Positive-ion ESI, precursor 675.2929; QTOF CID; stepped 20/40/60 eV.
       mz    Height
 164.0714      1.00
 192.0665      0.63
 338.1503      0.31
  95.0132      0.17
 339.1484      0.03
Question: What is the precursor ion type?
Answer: [2M+H]+
Question: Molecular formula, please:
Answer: C19H19N3O3
Question: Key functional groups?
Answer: amide; nitrile; benzene ring; pyrrolidine; furan
Question: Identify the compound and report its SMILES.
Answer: CN(Cc1ccc(C#N)cc1)C(=O)C1CCCN1C(=O)c1ccco1
